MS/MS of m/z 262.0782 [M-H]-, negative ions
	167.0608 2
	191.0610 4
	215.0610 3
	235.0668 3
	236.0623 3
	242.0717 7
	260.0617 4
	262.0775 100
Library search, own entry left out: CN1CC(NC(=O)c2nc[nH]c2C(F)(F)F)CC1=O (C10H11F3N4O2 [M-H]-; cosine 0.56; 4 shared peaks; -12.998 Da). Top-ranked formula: C16H10FN3. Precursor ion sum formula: C16H9FN3-. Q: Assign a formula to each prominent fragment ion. 242.0717 C16H8N3-. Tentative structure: Fc1ccc(-c2ccc3c(c2)[nH]c2ccncc23)cn1. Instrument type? Orbitrap ID-X. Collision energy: NCE 60%.
